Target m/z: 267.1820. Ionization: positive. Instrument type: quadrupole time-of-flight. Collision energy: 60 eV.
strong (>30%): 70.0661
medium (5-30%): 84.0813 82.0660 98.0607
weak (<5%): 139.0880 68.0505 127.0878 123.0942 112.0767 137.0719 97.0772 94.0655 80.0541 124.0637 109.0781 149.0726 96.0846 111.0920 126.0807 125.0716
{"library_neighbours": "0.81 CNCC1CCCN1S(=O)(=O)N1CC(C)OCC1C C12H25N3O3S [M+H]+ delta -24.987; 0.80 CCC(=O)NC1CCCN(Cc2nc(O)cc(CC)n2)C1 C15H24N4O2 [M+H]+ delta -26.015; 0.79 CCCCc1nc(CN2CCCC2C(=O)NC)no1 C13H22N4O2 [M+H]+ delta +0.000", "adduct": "[M+H]+", "candidate_formulas": "C13H22N4O2 (+1.7 ppm), C10H23FN4O3 (-2.6 ppm), C8H23ClN8 (+4.9 ppm), C12H27ClN2O2 (-5.2 ppm); 6 CHNOPSFCl formulas within 10 ppm", "formula": "C13H22N4O2", "fragments": "84.0813 C5H10N+, 82.0660 C5H8N+, 70.0661 C4H8N+", "diagnostic_ions": "70.0661 = pyrrolinium (proline/pyrrolidine immonium)", "smiles": "Cc1nn(C)c(C)c1OCC(=O)N1CCCC1CN"}
